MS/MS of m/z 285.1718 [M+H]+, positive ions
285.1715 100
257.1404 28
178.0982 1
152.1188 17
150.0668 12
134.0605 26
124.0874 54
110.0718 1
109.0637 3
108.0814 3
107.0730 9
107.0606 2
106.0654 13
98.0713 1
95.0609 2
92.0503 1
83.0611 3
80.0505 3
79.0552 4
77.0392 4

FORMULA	C16H20N4O
SMILES	Cc1ccc(CC(=O)Nc2cc(C3CCC3)nn2C)cn1
NAME	N-(3-cyclobutyl-1-methyl-1H-pyrazol-5-yl)-2-(6-methylpyridin-3-yl)acetamide
INSTRUMENT	Bruker timsTOF Pro 2
COLLISION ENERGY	stepped 20/40/60 eV
CCS	177.7
